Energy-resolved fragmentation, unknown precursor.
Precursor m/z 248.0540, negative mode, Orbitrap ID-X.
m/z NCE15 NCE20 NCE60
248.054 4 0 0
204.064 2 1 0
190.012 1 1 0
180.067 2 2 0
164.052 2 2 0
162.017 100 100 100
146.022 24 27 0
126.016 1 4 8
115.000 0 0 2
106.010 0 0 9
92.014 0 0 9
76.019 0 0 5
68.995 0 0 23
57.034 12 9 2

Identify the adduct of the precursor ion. [M-H]-. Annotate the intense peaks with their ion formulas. 162.017 C6H3F3NO-, 146.022 C6H3F3N-, 68.995 CF3-, 57.034 C3H5O-. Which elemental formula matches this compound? C10H10F3NO3. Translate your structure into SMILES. CC(C)Oc1nc(C(F)(F)F)ccc1C(=O)O.
